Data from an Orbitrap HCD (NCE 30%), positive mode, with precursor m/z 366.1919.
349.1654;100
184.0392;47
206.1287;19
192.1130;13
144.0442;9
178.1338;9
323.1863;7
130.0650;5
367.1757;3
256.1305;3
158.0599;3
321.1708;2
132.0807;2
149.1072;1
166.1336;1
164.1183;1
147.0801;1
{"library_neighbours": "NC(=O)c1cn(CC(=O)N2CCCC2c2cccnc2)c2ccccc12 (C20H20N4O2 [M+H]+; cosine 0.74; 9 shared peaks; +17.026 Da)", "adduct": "[M+H]+", "neutral_mass": "365.1852", "formula": "C20H23N5O2", "diagnostic_ions": "130.0650 = indolylmethyl (quinolinium)", "groups": "amide, benzene ring, indole, piperidine, pyrazole", "smiles": "Cc1cc(C2CCCN(C(=O)Cn3cc(C(N)=O)c4ccccc43)C2)n[nH]1"}
